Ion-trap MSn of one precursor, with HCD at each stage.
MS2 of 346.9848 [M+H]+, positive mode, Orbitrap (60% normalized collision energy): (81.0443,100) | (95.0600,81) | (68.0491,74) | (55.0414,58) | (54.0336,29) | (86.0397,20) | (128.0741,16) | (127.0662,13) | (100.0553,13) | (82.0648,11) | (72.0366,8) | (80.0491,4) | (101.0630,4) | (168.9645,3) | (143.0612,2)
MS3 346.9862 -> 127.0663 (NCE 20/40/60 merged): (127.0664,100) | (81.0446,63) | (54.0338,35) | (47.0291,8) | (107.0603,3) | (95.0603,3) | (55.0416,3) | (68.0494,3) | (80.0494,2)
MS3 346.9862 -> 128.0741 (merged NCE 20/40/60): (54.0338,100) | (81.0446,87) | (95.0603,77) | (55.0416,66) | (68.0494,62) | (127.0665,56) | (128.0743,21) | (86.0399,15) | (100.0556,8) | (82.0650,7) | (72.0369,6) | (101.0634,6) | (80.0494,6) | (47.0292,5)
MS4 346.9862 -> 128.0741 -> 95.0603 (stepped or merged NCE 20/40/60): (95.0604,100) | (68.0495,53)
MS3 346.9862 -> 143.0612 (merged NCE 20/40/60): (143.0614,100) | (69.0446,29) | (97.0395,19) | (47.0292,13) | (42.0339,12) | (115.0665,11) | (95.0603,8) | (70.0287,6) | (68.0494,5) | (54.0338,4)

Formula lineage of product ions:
C12H13BrFN2O2S+ -(C6H5BrO2S)-> C6H8FN2+
C12H13BrFN2O2S+ -(C6H4BrO2S)-> C6H9FN2+ -(CH2F)-> C5H7N2+
Question: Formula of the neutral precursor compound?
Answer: C12H12BrFN2O2S
Question: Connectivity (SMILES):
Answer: O=S(=O)(Cc1cnn(CCF)c1)c1ccccc1Br
